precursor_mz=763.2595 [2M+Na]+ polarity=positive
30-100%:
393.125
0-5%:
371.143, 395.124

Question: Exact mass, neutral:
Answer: 370.1351
Question: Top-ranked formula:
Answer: C20H22N2O3S
Question: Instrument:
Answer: Bruker timsTOF Pro 2
Question: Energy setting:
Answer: 40 eV
Question: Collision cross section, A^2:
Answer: 272.2
